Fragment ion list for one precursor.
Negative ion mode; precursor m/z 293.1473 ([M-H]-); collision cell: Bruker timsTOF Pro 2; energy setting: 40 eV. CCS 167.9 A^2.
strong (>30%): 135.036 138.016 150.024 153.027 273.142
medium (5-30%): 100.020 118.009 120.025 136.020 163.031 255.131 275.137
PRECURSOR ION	C16H19F2N2O-
FRAGMENTS	273.142 C16H18FN2O-; 153.027 C7H3F2N2-; 138.016 C7H2F2N-; 135.036 C7H4FN2-; 118.009 C7HFN-
NEUTRAL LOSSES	FH (hydrogen fluoride) to 273.142
FORMULA	C16H20F2N2O
SMILES	N#Cc1cc(F)c(NCC2(CCO)CCCCC2)c(F)c1
